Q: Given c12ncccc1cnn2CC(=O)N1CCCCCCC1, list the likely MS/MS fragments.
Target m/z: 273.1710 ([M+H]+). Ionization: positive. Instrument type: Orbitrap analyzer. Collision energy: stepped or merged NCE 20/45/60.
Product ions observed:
**dominant** 132.055; 273.171
**intermediate** 96.044; 104.049; 105.044; 114.128; 126.128
